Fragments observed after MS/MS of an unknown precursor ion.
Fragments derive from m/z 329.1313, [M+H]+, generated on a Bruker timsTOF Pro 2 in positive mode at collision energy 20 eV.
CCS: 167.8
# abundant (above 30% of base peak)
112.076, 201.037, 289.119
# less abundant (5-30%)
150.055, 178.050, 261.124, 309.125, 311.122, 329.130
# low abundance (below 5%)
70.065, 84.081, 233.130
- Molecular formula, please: C15H18F2N2O4
- Resolved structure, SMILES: COc1cccc(C(=O)NC2CCCCNC2=O)c1OC(F)F
